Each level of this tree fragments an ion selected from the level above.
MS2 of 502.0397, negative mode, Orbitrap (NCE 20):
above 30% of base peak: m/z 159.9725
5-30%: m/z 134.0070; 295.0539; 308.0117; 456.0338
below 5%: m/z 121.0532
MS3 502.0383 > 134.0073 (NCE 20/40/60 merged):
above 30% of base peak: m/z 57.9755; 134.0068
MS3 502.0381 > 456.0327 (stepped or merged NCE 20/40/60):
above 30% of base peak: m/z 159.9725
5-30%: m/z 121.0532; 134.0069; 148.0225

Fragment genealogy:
C23H18Cl2N3O4S- -(C16H14Cl2N2O4)-> C7H4NS-
C23H18Cl2N3O4S- -(CH2O2)-> C22H16Cl2N3O2S-
ADDUCT: [M+HCOO]-
FORMULA: C22H17Cl2N3O2S
SMILES: Cc1cc(OCc2nc3ccccc3s2)ccc1NC(=O)Nc1ccc(Cl)c(Cl)c1
NAME: diflapolin
